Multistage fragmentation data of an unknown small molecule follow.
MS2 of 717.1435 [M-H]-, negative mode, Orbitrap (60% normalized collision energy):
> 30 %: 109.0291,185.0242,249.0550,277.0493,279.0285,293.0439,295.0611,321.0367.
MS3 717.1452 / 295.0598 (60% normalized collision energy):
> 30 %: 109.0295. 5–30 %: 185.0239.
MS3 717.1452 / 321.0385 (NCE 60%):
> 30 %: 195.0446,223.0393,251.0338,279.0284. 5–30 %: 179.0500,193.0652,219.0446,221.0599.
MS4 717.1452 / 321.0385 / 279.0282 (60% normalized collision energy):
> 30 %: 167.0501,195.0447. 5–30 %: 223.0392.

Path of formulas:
C36H29O16-, minus C19H18O11 gives C17H11O5-
C36H29O16-, minus C18H20O10 gives C18H9O6-, minus C2H2O gives C16H7O5-
Formula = C36H30O16
Np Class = Shikimates and Phenylpropanoids; Lignans; Neolignans
Smiles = Oc1ccc(C=CC(=O)OC(Cc2ccc(O)c(O)c2)C(=O)O)c2c1OC(c1ccc(O)c(O)c1)C2C(=O)OC(Cc1ccc(O)c(O)c1)C(=O)O
Name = Salvianolic acid B
